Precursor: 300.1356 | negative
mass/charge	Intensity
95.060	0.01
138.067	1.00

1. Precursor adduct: [M-H]-
2. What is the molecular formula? C16H19N3O3
3. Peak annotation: 138.067 C6H8N3O-
4. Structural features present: carboxylic acid; amide; benzene ring; pyrazole
5. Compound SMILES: Cc1c(C(=O)NCC(C)(C(=O)O)c2ccccc2)cnn1C
6. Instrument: Bruker timsTOF Pro 2
7. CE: 20 eV
8. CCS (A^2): 246.8
